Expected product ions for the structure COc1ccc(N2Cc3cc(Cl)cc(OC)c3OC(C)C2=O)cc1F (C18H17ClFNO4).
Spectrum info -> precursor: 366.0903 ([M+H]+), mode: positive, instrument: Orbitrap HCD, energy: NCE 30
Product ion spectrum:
153.071 → 101 | 154.066 → 517 | 165.059 → 89 | 168.082 → 319 | 171.021 → 456 | 185.036 → 346 | 196.077 → 1000 | 366.090 → 146
